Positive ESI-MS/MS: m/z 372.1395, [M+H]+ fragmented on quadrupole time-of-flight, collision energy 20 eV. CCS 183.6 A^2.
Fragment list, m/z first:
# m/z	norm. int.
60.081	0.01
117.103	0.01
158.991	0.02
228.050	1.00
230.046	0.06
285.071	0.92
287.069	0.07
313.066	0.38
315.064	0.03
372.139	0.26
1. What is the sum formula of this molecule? C16H22FN3O4S
2. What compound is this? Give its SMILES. CCN(C)C(=O)CNC(=O)C1CCCN1S(=O)(=O)c1ccc(F)cc1
